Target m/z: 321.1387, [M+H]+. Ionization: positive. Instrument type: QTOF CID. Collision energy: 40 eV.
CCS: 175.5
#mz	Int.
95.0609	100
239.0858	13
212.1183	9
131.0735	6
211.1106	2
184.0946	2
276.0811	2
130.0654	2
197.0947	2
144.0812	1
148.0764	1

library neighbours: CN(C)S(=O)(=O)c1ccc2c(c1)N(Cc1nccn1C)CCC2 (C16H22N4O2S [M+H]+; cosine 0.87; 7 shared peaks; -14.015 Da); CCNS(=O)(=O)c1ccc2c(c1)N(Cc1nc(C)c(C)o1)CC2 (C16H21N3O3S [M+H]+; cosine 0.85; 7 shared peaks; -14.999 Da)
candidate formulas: C15H17F5N2 (+0.7 ppm), C15H20N4O2S (+2.3 ppm), C20H17FN2O (-3.3 ppm), C14H22ClFN2O3 (+3.5 ppm), C11H20N4O7 (-5.5 ppm); 50 CHNOPSFCl formulas within 10 ppm
formula: C15H20N4O2S
smiles: CN(C)S(=O)(=O)c1ccc2c(c1)N(Cc1nccn1C)CC2
